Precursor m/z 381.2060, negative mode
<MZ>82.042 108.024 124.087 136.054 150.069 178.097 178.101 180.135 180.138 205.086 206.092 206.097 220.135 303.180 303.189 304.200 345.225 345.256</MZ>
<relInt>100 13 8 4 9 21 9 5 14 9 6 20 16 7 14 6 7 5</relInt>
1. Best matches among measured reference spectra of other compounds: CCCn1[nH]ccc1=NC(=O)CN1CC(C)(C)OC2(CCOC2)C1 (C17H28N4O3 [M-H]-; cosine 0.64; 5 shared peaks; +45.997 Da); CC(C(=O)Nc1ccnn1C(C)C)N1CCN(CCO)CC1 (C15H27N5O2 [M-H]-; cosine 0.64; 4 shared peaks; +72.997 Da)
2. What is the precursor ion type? [M+Cl]-
3. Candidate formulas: C19H30N4O2 (-0.8 ppm), C12H30N10S (-2.8 ppm), C17H29F3N4 (+6.3 ppm), C19H35FO2S (+7.0 ppm); 14 CHNOPSFCl formulas within 10 ppm
4. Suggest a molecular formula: C19H30N4O2
5. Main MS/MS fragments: 303.180 C16H23N4O2-; 180.138 C11H18NO-; 178.097 C9H12N3O-; 124.087 C6H10N3-; 82.042 C3H4N3-
6. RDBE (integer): 7
7. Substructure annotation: amide; lactam; pyrazole
8. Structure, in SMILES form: CC1CCCC(N2CC(C(=O)Nc3ccnn3C(C)C)CC2=O)C1C
9. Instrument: Bruker timsTOF Pro 2
10. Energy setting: 60 eV
11. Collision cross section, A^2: 199.2
